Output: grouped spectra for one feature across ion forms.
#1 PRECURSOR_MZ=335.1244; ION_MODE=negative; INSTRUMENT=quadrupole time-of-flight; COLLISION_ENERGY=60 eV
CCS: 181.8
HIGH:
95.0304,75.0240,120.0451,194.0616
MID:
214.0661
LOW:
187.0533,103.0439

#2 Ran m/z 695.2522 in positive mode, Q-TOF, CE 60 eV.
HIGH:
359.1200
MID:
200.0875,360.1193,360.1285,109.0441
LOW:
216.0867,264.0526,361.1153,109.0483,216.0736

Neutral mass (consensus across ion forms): 336.1317 from 335.1244 as [M-H]-, 336.1315 from 695.2522 as [2M+Na]+
Formula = C17H21FN2O2S
Fragments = from the [M-H]- precursor, 95.0304 C6H4F-, 75.0240 C6H3-
Smiles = C(C)N(CC)S(=O)(=O)c1ccc(NCc2ccccc2F)cc1
